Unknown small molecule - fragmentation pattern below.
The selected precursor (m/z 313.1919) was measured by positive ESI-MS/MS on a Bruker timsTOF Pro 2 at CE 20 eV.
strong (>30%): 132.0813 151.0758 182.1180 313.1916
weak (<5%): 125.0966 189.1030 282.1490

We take [M+H]+, so the intact neutral weighs 313.1919 - 1.0073 = 312.1846 Da.
25 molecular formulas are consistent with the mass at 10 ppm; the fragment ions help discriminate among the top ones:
C16H25FN2O3 -1.0 ppm, 99%
C19H24N2O2 +2.7 ppm, 100%
C12H21FN8O +7.6 ppm, 60%
C16H28N2O2S -8.1 ppm, 99%
Coverage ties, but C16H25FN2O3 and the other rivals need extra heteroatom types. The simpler C19H24N2O2 is right (+2.7 ppm; RDBE 9).
Observed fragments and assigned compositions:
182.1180 C10H16NO2+, loss of C9H9N
151.0758 C9H11O2+, loss of C10H14N2
132.0813 C9H10N+, loss of C10H15NO2
Proposed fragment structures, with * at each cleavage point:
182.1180 *N(C)C(=O)c1cc(C(C)C)oc1C
151.0758 *C(=O)c1cc(C(C)C)oc1C
132.0813 *C1CCCc2cccnc21
We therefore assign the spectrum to Cc1oc(C(C)C)cc1C(=O)N(C)C1CCCc2cccnc21, a compound of formula C19H24N2O2.
